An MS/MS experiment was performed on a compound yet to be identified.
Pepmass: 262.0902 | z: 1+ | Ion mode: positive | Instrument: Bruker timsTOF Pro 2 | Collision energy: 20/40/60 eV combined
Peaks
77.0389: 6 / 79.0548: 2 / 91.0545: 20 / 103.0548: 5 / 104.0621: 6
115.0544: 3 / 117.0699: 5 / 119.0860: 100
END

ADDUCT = [M+H]+
FORMULA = C14H15NO2S
GROUPS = benzene ring, pyridine
SMILES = Cc1cc(C)cc(CS(=O)(=O)c2ccccn2)c1
